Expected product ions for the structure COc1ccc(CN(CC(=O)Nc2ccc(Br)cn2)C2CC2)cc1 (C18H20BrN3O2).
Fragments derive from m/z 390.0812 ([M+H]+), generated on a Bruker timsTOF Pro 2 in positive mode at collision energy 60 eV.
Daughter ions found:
77.0393 (69, C6H5+), 78.0470 (48, C6H6+), 91.0550 (54, C7H7+), 121.0651 (999, C8H9O+)
